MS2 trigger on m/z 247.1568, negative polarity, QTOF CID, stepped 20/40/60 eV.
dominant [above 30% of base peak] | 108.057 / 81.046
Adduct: [M-H]-
Formula: C13H20N4O
Groups: urea; pyrimidine
Smiles: Cc1ncc(NC(=O)NC(C)(C)C2CCC2)cn1
Name: 3-(2-cyclobutylpropan-2-yl)-1-(2-methylpyrimidin-5-yl)urea
